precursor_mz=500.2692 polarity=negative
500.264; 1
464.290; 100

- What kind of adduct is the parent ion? [M+Cl]-
- Possible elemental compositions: C28H39N3O3 (+1.4 ppm), C20H40F5N3O3 (+1.8 ppm), C26H44NO4P (-2.1 ppm), C18H37F6N7 (-3.6 ppm), C26H36FN7 (-3.9 ppm); 33 CHNOPSFCl formulas within 5 ppm
- Which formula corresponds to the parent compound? C28H39N3O3
- Assign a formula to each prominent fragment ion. 464.290 C28H38N3O3-
- What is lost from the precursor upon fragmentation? ClH (hydrogen chloride) to 464.290
- Present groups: amide; phenol; secondary amine; tertiary amine; benzene ring; piperidine
- Putative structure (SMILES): CC(C)C(CN1CCC(C)(c2cccc(O)c2)C(C)C1)NC(=O)C1Cc2ccc(O)cc2CN1
- Which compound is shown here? JDTic
- Instrument: Orbitrap ID-X
- Collision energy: 20% (normalized)
